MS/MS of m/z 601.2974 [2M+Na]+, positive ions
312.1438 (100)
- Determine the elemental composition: C14H19N5O2
- Can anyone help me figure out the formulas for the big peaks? 312.1438 C14H19N5NaO2+
- Instrument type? Bruker timsTOF Pro 2
- Energy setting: 20/40/60 eV combined
- Collision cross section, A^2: 232.4
